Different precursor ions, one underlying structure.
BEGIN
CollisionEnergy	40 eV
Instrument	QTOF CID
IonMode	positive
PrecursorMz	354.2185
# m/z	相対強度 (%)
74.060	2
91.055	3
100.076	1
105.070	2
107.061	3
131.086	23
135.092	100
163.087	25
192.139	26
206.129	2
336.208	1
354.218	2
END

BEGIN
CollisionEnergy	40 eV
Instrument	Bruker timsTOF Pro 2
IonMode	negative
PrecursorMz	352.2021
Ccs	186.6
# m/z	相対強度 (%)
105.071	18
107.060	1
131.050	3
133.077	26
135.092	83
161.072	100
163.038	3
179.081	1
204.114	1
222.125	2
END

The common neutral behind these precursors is 353.2112 from 354.2185 as [M+H]+, 353.2094 from 352.2021 as [M-H]-.
Predicted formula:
C21H27N3O2
Can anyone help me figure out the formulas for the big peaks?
from the [M-H]- precursor, 161.072 C9H9N2O-, 135.092 C8H11N2-, 133.077 C8H9N2-, 131.050 C9H7O-, 105.071 C8H9-
Which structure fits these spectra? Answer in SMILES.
O=C(Cc1n[nH]c2c1CCCC2)N1CCOC(CCc2ccccc2)C1
Which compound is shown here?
1-[2-(2-phenylethyl)morpholin-4-yl]-2-(4,5,6,7-tetrahydro-1H-indazol-3-yl)ethan-1-one
